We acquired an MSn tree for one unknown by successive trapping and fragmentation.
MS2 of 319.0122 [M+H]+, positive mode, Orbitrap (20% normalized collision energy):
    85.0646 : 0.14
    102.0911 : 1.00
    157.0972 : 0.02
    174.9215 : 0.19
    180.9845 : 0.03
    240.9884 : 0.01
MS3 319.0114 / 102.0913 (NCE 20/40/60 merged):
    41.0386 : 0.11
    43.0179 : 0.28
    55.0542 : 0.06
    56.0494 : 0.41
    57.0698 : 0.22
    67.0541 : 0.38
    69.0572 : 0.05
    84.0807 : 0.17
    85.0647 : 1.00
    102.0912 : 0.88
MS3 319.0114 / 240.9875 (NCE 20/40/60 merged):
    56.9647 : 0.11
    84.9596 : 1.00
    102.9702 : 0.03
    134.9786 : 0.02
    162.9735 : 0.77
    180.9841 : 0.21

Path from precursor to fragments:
C11H16BrN2O2S+, minus C6H4BrNOS gives C5H12NO+
FORMULA: C11H15BrN2O2S
SMILES: O=C(NCc1ccc(Br)s1)NCC1CCCO1
